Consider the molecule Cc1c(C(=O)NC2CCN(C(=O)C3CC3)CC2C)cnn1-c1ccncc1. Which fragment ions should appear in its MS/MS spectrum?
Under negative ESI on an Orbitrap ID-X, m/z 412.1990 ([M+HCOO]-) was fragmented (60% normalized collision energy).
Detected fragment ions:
- 30-100%: 93.0453 [C5H5N2-],44.9977
- 5-30%: 64.0188 [C4H2N-],158.0718 [C9H8N3-],117.0453
